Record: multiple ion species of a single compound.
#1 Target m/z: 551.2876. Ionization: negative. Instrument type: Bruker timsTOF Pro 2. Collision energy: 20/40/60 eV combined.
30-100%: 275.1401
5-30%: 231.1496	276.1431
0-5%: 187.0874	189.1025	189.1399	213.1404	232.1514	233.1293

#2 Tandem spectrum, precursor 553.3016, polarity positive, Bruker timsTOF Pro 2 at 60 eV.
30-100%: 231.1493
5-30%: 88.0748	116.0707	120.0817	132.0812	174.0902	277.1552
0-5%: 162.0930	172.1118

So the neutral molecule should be 276.1474 from 551.2876 as [2M-H]-, 276.1472 from 553.3016 as [2M+H]+.
FORMULA: C15H20N2O3
FRAGMENTS: from the [2M+H]+ precursor, 277.1552 C15H21N2O3+, 231.1493 C14H19N2O+, 174.0902 C11H12NO+, 132.0812 C9H10N+, 120.0817 C8H10N+
SMILES: CCC(C(=O)O)N1CCc2c(cccc2NC(C)=O)C1
